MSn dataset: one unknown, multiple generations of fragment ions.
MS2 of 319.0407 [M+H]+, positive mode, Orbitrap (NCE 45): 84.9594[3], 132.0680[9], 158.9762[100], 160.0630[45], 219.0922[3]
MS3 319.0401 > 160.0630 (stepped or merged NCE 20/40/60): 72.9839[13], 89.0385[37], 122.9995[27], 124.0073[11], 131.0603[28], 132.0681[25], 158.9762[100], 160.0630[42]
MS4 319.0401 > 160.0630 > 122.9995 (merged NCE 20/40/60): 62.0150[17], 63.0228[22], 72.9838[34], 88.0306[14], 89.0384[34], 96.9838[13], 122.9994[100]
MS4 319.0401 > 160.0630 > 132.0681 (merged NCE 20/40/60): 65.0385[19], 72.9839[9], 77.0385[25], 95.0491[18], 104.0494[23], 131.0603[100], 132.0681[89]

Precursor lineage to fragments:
C16H13Cl2N2O+ -(C7H5Cl2)-> C9H8N2O+ -(CO)-> C8H8N2+
- From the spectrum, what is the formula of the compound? C16H12Cl2N2O
- SMILES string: n1c(C)c(=O)n(Cc2c(Cl)cccc2Cl)c2ccccc12
